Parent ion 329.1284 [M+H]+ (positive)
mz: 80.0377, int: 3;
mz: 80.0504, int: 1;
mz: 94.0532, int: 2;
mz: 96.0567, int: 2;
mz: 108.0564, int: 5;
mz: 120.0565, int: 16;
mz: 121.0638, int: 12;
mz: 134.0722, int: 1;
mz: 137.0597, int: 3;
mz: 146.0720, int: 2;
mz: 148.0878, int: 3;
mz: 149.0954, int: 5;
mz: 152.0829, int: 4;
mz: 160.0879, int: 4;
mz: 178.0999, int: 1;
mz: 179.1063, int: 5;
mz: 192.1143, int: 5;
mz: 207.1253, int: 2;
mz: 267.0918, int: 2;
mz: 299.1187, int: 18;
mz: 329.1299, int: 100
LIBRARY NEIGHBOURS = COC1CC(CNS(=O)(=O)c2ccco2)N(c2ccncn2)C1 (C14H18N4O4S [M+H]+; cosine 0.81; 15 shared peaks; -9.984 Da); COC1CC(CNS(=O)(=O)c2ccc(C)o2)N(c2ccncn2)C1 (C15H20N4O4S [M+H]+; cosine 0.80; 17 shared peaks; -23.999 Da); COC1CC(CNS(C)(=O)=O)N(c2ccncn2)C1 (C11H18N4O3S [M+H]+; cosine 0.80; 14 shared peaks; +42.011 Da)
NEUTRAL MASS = 328.1205
CANDIDATE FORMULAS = C21H16N2O2 (-0.2 ppm), C13H20N4O4S (+1.8 ppm), C14H16N8S (-2.3 ppm), C12H23Cl2FN4O (-6.6 ppm), C17H12N8 (+8.0 ppm); 59 CHNOPSFCl formulas within 10 ppm
FORMULA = C13H20N4O4S
FRAGMENTS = 299.1187 C12H19N4O3S+; 192.1143 C10H14N3O+; 152.0829 C7H10N3O+; 120.0565 C6H6N3+; 108.0564 C5H6N3+
SMILES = COC1CC(CNS(=O)(=O)C2COC2)N(c2ccncn2)C1
INSTRUMENT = Bruker timsTOF Pro 2
COLLISION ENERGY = stepped 20/40/60 eV
CCS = 168.8
